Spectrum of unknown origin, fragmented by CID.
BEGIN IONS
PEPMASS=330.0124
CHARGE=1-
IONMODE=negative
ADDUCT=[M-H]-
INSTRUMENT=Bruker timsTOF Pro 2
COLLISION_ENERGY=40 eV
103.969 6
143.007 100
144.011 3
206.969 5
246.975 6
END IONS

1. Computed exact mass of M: 331.0194
2. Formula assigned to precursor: C12H10ClFN3O3S-
3. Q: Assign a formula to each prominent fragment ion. 206.969 C7H5ClFO2S-; 143.007 C7H5ClF-
4. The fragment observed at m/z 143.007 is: C7H5ClF-
5. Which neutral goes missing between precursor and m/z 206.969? C5H5N3O
6. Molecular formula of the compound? C12H11ClFN3O3S
7. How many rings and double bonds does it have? 8
8. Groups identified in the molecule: sulfonamide, benzene ring, aryl fluoride, aryl chloride
9. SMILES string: n1oc(C2CC2)nc1NS(=O)(=O)Cc1ccc(F)c(Cl)c1
